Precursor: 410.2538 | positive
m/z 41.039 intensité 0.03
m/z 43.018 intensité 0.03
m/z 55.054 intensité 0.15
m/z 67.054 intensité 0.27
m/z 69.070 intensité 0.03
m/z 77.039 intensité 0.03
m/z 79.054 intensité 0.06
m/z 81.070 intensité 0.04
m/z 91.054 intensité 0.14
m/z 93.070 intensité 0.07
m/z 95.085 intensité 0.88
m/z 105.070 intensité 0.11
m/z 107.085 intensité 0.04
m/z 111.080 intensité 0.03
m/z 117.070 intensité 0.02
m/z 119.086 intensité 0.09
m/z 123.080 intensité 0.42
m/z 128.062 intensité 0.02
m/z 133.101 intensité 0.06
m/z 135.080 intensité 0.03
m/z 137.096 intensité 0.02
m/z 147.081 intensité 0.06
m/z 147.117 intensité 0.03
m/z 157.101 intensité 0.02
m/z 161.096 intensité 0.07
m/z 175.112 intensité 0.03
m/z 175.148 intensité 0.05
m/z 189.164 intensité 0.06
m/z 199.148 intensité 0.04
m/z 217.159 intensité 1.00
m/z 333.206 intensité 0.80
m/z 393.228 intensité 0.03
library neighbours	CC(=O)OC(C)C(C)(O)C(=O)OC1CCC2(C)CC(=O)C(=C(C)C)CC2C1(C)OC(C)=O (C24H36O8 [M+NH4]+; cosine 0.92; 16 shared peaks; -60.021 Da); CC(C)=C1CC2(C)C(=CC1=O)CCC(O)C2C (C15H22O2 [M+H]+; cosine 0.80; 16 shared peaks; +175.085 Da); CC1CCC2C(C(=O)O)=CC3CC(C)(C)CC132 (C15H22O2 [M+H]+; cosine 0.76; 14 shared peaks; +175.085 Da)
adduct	[M+NH4]+
candidate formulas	C22H32O6 (+0.2 ppm), C21H27F3N4 (+3.0 ppm), C16H33F4N2O2P (-4.1 ppm); 29 CHNOPSFCl formulas within 5 ppm
formula	C22H32O6
fragments	333.206 C20H29O4+, 217.159 C15H21O+, 95.085 C7H11+
rdbe	7
smiles	CC(=O)OC1(C)C(OC(=O)C2(C)OC2C)CCC2(C)CC(=O)C(=C(C)C)CC21
reported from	Pluchea sagittalis, Pluchea chingoyo
instrument	Orbitrap ID-X, MSn scans merged into one pseudo-MS2
collision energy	NCE 15/20/40/60 merged
